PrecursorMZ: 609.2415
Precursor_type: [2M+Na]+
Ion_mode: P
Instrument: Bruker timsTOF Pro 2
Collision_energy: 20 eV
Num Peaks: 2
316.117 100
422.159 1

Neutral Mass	293.1263
Formula	C15H19NO5
